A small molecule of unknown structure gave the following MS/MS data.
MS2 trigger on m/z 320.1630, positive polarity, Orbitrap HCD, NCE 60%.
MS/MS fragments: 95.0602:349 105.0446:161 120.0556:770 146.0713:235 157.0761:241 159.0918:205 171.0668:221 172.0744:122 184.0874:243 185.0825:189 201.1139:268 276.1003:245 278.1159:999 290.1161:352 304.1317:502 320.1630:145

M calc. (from [M+H]+): 320.1630 - 1.0073 = 319.1557 Da
At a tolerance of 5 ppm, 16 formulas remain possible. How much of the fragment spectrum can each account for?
C14H18FN7O +0.1 ppm, 100%
C16H22ClN5 -2.0 ppm, 100%
C17H17N7 +3.7 ppm, 100%
C9H18F5N7 +4.2 ppm, 59%
Result: C17H17N7 (+3.7 ppm, RDBE 13). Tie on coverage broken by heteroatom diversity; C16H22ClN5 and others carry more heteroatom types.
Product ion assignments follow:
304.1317 C16H14N7+, loss of CH4
290.1161 C15H12N7+, loss of C2H6
278.1159 C14H12N7+, loss of C3H6
276.1003 C14H10N7+, loss of C3H8
146.0713 C8H8N3+, loss of C9H10N4
120.0556 C6H6N3+, loss of C11H12N4
95.0602 C5H7N2+, loss of C12H11N5
Compound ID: Pik-iii; molecular formula C17H17N7; SMILES c1nc(N)nc(CC2CC2)c1-c1ccnc(Nc2ccncc2)n1
What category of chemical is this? Pyrimidines and pyrimidine derivatives
